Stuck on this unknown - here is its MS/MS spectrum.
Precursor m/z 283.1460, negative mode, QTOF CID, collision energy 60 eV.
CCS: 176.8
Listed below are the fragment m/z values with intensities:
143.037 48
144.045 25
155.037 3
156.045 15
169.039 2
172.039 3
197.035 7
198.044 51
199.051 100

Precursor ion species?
[M-H]-
Can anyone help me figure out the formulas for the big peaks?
199.051 C11H7N2O2-; 156.045 C10H6NO-; 155.037 C10H5NO-; 144.045 C9H6NO-; 143.037 C9H5NO-
Label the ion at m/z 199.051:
C11H7N2O2-
Q: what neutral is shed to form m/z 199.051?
C6H12
Give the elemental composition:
C17H20N2O2
Detected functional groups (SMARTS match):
amide; phenol; benzene ring; pyridine
Compound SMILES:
CC(C)(CNC(=O)c1cccc2cc(O)ncc12)C1CC1
